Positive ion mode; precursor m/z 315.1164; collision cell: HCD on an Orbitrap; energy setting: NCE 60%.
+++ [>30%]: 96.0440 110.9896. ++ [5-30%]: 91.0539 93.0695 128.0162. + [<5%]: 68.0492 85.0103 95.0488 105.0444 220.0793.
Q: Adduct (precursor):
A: [M+H]+
Q: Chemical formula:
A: C17H18N2O2S
Q: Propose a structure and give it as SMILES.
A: O=C(c1ccsc1)N1C2CCC1CC(Oc1cccnc1)C2
